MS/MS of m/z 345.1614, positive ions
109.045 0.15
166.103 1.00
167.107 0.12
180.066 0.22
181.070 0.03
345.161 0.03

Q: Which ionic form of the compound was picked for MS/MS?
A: [M+H]+
Q: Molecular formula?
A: C19H21FN2O3
Q: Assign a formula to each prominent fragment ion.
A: 180.066 C9H10NO3+, 166.103 C10H13FN+, 109.045 C7H6F+
Q: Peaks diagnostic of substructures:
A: 109.045 = fluorobenzyl
Q: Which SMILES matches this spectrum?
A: COC(=O)c1c(C)[nH]c(C(=O)N(Cc2ccccc2F)C2CC2)c1C
Q: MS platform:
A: Bruker timsTOF Pro 2
Q: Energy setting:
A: 20 eV
Q: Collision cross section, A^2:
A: 181.2
